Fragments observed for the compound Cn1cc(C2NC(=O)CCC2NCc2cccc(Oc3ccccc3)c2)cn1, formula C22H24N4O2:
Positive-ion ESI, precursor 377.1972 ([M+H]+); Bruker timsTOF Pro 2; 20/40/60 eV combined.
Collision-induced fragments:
m/z (Th):
115.0548,129.0703,150.1035,153.0709,154.0778,155.0864,165.0706,168.0576,177.0908,182.0735,183.0815,194.1171,277.1337,278.1172,360.1718,377.1981
height:
0.05,0.07,0.06,0.11,0.08,0.15,0.12,0.15,0.08,0.07,1.00,0.07,0.04,0.06,0.43,0.19
CCS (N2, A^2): 195.1
